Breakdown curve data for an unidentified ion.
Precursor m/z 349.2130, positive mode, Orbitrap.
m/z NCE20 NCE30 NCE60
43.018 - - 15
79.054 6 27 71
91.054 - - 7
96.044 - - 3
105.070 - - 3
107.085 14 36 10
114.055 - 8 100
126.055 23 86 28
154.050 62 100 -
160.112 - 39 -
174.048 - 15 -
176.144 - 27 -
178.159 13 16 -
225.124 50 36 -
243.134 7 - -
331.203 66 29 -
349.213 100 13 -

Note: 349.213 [C19H29N2O4+] is the top peak at low CE, replaced by 114.055 [C5H8NO2+] once the energy is high.
- Which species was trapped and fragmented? [M+H]+
- Which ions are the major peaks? 331.203 C19H27N2O3+, 225.124 C11H17N2O3+, 178.159 C12H20N+, 176.144 C12H18N+, 160.112 C11H14N+, 154.050 C7H8NO3+, 126.055 C6H8NO2+, 114.055 C5H8NO2+
- what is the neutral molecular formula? C19H28N2O4
- Deduced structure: Cc1cc(COCC(=O)N2CC(C)(C)OC3(CC4CCC3C4)C2)no1
